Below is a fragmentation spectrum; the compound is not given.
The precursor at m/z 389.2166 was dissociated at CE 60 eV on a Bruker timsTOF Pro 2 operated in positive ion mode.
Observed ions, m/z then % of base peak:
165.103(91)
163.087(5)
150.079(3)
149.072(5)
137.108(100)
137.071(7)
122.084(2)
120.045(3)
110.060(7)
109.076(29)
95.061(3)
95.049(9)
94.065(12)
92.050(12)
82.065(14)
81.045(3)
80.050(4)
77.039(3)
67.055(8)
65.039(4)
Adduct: [M+H]+
Formula: C18H27F3N4O2
Smiles: CCc1n[nH]c(=O)c(CNC(=O)NC(C2CCCCC2)C(F)(F)F)c1CC
Name: 1-(1-cyclohexyl-2,2,2-trifluoroethyl)-3-[(5,6-diethyl-3-oxo-2,3-dihydropyridazin-4-yl)methyl]urea
